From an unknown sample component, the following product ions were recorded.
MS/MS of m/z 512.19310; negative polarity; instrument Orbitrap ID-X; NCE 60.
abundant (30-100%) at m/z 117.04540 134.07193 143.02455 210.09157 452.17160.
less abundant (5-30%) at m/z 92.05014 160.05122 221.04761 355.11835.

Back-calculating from [M-H]-, 512.19310 + 1.0073 yields a neutral mass of 513.2004 Da.
A 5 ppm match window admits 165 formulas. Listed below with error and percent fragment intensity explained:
C23H28ClN9O3 0.0 ppm, 100%
C22H28N9O4P +0.4 ppm, 100%
C20H31N7O7S -0.4 ppm, 100%
C28H27N5O5 -1.6 ppm, 100%
Candidate C28H27N5O5 preferred (-1.6 ppm, RDBE 18); candidates such as C23H28ClN9O3 achieve the same coverage only with more heteroatom kinds.
Fragment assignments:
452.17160 C26H22N5O3-, loss of C2H4O2
355.11835 C21H15N4O2-, loss of C7H11NO3
210.09157 C14H12NO-, loss of C14H14N4O4
143.02455 C8H3N2O-, loss of C20H23N3O4
134.07193 C7H8N3-, loss of C21H18N2O5
117.04540 C7H5N2-, loss of C21H21N3O5
92.05014 C6H6N-, loss of C22H20N4O5
What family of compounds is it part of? Anilides
It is Avoralstat, C28H27N5O5; SMILES string C=Cc1cc(C(=O)Nc2ccc(C(=N)N)cc2)c(-c2ccc(C(=O)NCC3CC3)nc2C(=O)O)cc1OC.
